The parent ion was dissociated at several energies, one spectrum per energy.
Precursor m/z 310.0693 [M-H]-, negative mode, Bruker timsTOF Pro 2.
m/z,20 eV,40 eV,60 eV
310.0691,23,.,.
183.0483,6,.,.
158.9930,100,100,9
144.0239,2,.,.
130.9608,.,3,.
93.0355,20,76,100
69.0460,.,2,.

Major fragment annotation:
93.0355 C6H5O-
Top-ranked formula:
C13H17N3O2S2
Tentative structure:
CCNc1nnc(SCC(O)COc2ccccc2)s1
